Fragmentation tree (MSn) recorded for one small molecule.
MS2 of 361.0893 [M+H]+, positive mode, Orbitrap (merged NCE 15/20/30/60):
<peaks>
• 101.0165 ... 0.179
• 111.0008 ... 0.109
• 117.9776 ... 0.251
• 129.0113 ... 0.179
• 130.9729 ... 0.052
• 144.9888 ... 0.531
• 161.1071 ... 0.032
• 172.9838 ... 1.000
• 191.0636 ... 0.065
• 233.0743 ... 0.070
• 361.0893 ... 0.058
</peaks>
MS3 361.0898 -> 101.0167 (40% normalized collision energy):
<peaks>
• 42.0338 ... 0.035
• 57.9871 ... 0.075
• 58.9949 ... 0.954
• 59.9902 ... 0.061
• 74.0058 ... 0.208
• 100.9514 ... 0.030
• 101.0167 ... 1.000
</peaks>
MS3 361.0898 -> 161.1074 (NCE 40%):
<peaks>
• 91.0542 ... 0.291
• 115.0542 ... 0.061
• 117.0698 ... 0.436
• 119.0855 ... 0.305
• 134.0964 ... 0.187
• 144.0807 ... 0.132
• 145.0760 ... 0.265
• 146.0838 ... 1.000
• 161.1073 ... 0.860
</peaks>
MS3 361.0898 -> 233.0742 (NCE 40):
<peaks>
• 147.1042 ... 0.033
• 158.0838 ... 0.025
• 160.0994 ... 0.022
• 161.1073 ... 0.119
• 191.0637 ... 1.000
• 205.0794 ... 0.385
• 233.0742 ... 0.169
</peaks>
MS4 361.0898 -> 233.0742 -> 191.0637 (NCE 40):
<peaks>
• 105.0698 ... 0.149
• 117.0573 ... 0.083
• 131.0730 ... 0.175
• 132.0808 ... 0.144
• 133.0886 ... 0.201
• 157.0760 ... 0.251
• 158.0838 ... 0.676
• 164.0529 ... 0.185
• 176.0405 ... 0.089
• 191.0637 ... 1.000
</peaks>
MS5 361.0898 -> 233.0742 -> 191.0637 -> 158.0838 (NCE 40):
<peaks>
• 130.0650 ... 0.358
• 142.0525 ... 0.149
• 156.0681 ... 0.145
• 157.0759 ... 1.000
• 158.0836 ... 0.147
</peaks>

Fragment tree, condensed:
C15H17N6OS2+ -(C12H12N4OS)-> C3H5N2S+
- Neutral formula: C15H16N6OS2
- Chemical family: Tetrazoles
- Report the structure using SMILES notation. Cc1cc(C)c(-n2nnnc2SCC(=O)Nc2nccs2)c(C)c1
